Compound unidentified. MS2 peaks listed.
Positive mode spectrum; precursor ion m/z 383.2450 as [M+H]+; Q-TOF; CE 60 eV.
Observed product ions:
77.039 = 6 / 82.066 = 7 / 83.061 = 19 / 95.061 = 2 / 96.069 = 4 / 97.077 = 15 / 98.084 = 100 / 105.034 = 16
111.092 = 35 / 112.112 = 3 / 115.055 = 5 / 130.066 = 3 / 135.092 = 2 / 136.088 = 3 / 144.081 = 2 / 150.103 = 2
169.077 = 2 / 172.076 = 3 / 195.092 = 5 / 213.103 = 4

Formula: C22H30N4O2
Smiles: O=C(CN1CCN(Cc2cc(-c3ccccc3)on2)CC1)N1CCCCCC1
